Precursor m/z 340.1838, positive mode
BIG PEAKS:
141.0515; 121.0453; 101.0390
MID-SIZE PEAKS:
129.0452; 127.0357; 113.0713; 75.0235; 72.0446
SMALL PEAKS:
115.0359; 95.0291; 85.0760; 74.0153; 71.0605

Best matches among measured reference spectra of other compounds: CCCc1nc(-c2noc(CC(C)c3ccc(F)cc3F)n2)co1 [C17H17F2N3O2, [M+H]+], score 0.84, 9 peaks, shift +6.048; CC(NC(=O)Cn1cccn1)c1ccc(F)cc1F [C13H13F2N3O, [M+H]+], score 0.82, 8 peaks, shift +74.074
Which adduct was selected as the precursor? [M+H]+
Which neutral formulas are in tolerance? C17H23F2N3O2 (+2.0 ppm), C15H28F2NO3P (-2.8 ppm), C19H30ClNS (-6.6 ppm), C15H31FNO2PS (-9.4 ppm), C16H31Cl2NO2 (+9.8 ppm); 33 CHNOPSFCl formulas within 10 ppm
State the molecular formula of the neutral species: C17H23F2N3O2
Proposed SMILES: CC(CC(=O)N1CCN(C(=O)N(C)C)CC1)c1ccc(F)cc1F
MS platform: Bruker timsTOF Pro 2
CE: 60 eV
CCS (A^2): 173.4
